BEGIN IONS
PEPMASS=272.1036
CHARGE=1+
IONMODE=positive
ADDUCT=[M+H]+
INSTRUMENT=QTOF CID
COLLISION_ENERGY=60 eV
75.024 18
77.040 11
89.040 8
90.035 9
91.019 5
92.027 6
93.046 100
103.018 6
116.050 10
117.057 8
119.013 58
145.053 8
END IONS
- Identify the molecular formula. C14H13N3O3
- SMILES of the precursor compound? COC(=O)c1cccc(NC(=O)c2ccnc(C)n2)c1
- Which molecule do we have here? methyl 3-(2-methylpyrimidine-4-amido)benzoate
